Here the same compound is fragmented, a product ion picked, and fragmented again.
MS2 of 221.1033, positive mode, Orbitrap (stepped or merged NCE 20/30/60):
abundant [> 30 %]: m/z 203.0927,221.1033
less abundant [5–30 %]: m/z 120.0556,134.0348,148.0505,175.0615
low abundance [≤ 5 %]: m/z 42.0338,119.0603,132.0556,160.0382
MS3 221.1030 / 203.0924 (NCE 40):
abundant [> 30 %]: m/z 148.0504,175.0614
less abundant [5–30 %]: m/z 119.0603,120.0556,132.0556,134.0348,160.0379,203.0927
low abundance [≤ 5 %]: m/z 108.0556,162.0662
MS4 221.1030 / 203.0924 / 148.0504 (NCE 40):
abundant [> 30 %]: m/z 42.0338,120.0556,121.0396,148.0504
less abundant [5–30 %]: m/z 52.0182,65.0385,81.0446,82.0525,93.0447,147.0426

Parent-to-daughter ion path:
C10H13N4O2+, minus H2O gives C10H11N4O+, minus C3H5N gives C7H6N3O+
ADDUCT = [M+H]+
FORMULA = C10H12N4O2
NAME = 1-ethyl-3-(1-methyl-1H-pyrazol-4-yl)-1H-pyrazole-4-carboxylic acid
SMILES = CCn1cc(C(=O)O)c(-c2cnn(C)c2)n1
